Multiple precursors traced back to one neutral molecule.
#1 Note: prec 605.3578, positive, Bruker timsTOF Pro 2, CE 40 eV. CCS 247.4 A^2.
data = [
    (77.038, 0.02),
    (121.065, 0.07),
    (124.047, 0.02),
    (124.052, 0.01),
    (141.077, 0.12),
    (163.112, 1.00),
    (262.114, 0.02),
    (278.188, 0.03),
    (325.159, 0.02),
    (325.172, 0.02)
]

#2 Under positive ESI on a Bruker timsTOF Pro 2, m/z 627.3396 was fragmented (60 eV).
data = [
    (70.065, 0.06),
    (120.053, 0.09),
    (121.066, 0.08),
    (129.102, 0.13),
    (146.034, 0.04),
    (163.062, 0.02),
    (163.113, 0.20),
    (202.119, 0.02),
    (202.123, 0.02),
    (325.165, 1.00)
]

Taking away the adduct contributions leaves 302.1753 from 605.3578 as [2M+H]+, 302.1752 from 627.3396 as [2M+Na]+.
{"formula": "C16H22N4O2", "fragments": "from the [2M+Na]+ precursor, 325.165 C16H22N4NaO2+; 163.113 C11H15O+; 121.066 C8H9O+; 120.053 C4H7N3Na+; 70.065 C4H8N+", "smiles": "c1cc(OC)ccc1C(NC(=O)Nc1ccn(C)n1)C(C)C", "name": "1-[1-(4-methoxyphenyl)-2-methylpropyl]-3-(1-methyl-1H-pyrazol-3-yl)urea"}
